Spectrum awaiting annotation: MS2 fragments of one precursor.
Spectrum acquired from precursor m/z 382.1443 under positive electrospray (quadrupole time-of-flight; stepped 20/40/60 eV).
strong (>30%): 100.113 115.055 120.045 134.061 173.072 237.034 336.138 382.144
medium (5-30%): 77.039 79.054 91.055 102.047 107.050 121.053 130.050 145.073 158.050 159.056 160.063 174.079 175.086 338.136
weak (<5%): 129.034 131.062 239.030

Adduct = [M+H]+
Formula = C17H23N3O5S
Smiles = CCC(C)CC(NS(=O)(=O)c1cnn(-c2ccccc2OC)c1)C(=O)O
